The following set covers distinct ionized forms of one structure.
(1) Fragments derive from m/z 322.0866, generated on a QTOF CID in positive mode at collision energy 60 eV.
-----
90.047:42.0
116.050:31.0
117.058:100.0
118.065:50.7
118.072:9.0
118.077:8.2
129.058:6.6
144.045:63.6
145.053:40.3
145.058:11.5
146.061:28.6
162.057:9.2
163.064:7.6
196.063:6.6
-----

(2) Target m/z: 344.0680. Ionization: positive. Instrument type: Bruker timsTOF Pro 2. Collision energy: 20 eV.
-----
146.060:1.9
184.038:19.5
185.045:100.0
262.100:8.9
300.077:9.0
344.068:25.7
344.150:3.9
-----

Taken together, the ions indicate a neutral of 321.0793 from 322.0866 as [M+H]+, 321.0788 from 344.0680 as [M+Na]+.
Predicted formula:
C14H15N3O4S
Major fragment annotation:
from the [M+Na]+ precursor, 300.077 C13H15N3NaO2S+; 185.045 C9H8NNaO2+; 184.038 C9H7NNaO2+
Any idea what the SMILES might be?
C(=O)(O)c1cccc2c1N(S(=O)(=O)c1cnn(C)c1C)CC2
